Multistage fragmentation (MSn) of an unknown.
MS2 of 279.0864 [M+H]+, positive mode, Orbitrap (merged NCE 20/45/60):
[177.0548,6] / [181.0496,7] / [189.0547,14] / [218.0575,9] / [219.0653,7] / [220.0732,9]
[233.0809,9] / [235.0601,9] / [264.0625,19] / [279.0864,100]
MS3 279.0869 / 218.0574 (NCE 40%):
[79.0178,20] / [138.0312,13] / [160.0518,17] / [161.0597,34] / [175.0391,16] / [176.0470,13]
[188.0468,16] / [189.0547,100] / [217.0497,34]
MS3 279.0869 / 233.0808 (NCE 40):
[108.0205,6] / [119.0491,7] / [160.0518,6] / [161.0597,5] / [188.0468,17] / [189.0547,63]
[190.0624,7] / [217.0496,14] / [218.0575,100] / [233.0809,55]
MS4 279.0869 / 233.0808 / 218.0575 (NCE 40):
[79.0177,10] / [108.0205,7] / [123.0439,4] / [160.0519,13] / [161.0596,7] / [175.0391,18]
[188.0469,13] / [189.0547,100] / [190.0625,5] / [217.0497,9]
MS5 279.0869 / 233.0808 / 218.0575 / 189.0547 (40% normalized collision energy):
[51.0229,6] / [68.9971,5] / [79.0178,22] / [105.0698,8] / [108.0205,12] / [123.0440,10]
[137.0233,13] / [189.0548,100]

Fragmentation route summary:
C14H15O6+, minus C2H5O2 gives C12H10O4+
C14H15O6+, minus CH2O2 gives C13H13O4+, minus CH3 gives C12H10O4+, minus CHO gives C11H9O3+
Formula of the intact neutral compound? C14H14O6. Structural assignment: C(Cc1cc(=O)c2c(OC)cc(OC)cc2o1)C(=O)O. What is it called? 3-(5,7-dimethoxy-4-oxochromen-2-yl)propanoic acid.
